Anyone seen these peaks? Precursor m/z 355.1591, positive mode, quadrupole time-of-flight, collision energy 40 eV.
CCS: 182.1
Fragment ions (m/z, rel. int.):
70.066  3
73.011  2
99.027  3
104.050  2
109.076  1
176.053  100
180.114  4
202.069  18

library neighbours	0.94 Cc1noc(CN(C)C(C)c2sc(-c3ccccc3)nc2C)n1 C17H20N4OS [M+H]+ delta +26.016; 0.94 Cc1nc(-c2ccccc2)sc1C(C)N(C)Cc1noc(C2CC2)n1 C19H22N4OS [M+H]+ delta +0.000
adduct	[M+H]+
formula	C19H22N4OS
smiles	Cc1nc(-c2ccccc2)sc1C(C)N(C)Cc1nc(C2CC2)no1
